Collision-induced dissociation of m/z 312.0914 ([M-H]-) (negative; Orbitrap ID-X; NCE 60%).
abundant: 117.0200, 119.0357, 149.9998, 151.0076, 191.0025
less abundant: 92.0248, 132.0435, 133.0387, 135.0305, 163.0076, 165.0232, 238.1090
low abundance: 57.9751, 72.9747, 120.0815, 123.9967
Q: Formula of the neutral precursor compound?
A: C15H15N5OS
Q: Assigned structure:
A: c1(SCC(=O)Nc2c(C)cccc2C)ncnc2nc[nH]c12
